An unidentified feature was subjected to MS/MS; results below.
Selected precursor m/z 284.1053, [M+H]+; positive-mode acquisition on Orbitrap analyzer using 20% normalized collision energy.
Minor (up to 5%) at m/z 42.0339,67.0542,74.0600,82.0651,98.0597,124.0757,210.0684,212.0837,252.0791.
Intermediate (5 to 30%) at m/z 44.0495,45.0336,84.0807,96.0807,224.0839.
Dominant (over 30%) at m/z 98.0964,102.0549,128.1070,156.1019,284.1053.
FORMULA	C14H18ClNO3
SMILES	COCC(=O)N1CCC(Oc2ccccc2Cl)CC1
